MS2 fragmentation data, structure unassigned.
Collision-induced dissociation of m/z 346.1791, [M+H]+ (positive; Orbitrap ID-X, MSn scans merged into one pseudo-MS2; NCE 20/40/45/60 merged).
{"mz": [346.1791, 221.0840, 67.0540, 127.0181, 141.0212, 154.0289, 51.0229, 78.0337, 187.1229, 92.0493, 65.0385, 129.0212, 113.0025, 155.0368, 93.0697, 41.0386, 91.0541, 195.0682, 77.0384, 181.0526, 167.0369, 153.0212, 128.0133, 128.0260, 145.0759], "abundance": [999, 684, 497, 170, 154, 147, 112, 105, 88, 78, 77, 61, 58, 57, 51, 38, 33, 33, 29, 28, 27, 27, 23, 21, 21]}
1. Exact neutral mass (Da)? 345.1720
2. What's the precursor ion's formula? C18H25ClN5+
3. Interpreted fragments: 221.0840 C12H14ClN2+, 187.1229 C12H15N2+, 154.0289 C7H7ClN2+, 141.0212 C6H6ClN2+, 78.0337 C5H4N+, 67.0540 C5H7+, 65.0385 C5H5+, 51.0229 C4H3+
4. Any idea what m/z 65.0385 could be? C5H5+
5. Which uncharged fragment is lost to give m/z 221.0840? C6H11N3
6. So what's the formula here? C18H24ClN5
7. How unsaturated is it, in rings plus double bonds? 9
8. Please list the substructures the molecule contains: pyridine; piperidine; pyrrolidine; aryl chloride
9. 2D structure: CC(C)(C)c1cn(C2CC3CCC(C2)N3c2ccncc2Cl)nn1
